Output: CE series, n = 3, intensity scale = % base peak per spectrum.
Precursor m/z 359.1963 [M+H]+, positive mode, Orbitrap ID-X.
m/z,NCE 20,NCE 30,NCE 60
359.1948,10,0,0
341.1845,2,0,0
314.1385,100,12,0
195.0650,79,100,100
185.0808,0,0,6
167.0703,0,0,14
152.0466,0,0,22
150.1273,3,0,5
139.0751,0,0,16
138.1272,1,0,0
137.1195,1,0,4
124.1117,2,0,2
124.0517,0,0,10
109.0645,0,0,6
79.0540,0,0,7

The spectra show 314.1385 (C18H20NO4+) as the strongest signal at low energy, with 195.0650 (C10H11O4+) taking its place at high energy.
Q: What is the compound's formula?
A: C20H26N2O4
Q: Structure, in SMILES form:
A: COc1cc(C(=O)NCC(c2ccccc2)N(C)C)cc(OC)c1OC
